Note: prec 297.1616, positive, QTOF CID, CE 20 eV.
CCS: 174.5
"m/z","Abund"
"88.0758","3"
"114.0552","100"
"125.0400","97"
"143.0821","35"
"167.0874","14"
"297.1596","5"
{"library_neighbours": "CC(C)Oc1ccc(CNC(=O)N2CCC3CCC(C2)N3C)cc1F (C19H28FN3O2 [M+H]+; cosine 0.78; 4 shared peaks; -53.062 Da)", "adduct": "[M+H]+", "formula": "C15H21FN2O3", "smiles": "CC(C)Oc1ccc(CNC(=O)N2CCOCC2)cc1F"}
